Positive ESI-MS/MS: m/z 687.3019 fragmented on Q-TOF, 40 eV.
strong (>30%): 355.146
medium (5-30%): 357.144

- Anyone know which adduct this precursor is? [2M+Na]+
- What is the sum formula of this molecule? C18H24N2O2S
